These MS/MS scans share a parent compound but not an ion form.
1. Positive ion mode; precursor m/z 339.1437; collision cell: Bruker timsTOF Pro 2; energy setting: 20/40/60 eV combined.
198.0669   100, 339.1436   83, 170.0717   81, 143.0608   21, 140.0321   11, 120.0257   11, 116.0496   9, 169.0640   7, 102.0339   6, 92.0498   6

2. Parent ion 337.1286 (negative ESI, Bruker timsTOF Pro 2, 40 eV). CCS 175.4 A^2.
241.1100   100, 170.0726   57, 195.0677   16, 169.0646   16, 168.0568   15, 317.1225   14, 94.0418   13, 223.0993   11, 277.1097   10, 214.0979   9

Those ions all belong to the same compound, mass 338.1364 from 339.1437 as [M+H]+, 338.1359 from 337.1286 as [M-H]-.
1. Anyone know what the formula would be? C16H17F3N4O
2. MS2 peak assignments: from the [M-H]- precursor, 317.1225 C16H15F2N4O-, 241.1100 C13H13N4O-, 195.0677 C11H7N4-, 170.0726 C10H8N3-, 168.0568 C10H6N3-
3. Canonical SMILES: CCN(CCC(F)(F)F)C(=O)c1cccc(Nc2cnccn2)c1
